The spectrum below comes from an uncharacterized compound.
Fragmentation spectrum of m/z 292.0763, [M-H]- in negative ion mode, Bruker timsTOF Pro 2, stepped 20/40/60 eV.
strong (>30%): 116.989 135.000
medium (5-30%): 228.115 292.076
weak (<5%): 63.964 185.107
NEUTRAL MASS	293.0834
FORMULA	C13H15N3O3S
GROUPS	amide; sulfone; benzene ring; pyrazole
SMILES	CC(C(N)=O)S(=O)(=O)Cc1ccc(-n2cccn2)cc1
